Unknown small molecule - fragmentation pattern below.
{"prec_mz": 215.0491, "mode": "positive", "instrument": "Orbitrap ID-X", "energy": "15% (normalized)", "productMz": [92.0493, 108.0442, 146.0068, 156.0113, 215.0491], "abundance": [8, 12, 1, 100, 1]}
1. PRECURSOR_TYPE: [M+H]+
2. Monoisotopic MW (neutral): 214.0412
3. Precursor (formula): C8H11N2O3S+
4. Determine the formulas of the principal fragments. 156.0113 C6H6NO2S+, 92.0493 C6H6N+
5. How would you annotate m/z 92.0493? C6H6N+
6. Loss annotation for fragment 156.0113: C2H5NO
7. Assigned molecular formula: C8H10N2O3S
8. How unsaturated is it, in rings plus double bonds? 5
9. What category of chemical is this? Benzene and substituted derivatives / Benzenesulfonamides
10. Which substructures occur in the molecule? amide, aniline nitrogen, sulfonamide, benzene ring
11. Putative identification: sulfacetamide
12. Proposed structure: CC(=O)NS(=O)(=O)c1ccc(N)cc1
